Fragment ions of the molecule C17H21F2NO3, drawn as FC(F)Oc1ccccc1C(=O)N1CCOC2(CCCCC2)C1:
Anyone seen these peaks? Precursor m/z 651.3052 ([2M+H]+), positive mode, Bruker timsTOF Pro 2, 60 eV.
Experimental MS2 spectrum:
95.0861/26
171.0257/100
186.1294/38
212.0713/68
232.0775/25
306.1495/31
CCS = 240.8
